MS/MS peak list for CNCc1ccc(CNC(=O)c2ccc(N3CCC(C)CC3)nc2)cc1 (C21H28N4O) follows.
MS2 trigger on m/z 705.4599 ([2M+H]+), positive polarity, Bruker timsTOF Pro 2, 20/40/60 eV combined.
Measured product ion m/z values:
(177.1392,4%)
(203.1186,40%)
(322.1929,66%)
(353.2347,100%)
Collision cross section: 273.5
